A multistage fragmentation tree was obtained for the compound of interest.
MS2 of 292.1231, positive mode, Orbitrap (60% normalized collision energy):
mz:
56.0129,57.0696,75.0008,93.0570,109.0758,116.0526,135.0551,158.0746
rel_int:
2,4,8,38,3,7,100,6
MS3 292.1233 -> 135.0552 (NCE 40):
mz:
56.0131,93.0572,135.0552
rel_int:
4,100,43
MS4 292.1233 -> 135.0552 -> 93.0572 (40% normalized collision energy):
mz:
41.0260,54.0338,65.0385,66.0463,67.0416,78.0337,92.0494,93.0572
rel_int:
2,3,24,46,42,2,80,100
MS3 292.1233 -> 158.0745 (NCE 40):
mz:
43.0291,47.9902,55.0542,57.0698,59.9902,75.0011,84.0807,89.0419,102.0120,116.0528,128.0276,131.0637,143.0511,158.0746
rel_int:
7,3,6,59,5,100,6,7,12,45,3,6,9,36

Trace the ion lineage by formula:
C13H18N5OS+ -(C6H11N3S)-> C7H7N2O+ -(CNO)-> C6H7N+
C13H18N5OS+ -(C7H6N2O)-> C6H12N3S+
Adduct: [M+H]+
Formula: C13H17N5OS
Smiles: CC(C)(C)c1nsc(NC(=O)NCc2cccnc2)n1
Name: 3-(3-tert-butyl-1,2,4-thiadiazol-5-yl)-1-[(pyridin-3-yl)methyl]urea
